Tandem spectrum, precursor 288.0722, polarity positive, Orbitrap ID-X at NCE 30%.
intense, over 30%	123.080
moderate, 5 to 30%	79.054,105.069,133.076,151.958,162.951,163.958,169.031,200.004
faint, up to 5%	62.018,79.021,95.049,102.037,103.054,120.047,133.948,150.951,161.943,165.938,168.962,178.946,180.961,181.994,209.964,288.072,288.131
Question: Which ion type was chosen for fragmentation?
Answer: [M+H]+
Question: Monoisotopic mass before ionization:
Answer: 287.0650
Question: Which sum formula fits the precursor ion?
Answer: C12H18NO3S2+
Question: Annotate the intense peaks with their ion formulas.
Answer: 169.031 C8H9O2S+; 163.958 C4H4O3S2+; 162.951 C4H3O3S2+; 105.069 C8H9+; 79.054 C6H7+
Question: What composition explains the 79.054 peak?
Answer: C6H7+
Question: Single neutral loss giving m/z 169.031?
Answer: C4H9NOS
Question: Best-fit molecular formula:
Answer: C12H17NO3S2
Question: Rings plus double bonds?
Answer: 5
Question: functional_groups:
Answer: sulfonamide, benzene ring
Question: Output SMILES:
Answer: C1CCS(=O)(=NS(=O)(=O)c2cccc(CC)c2)C1
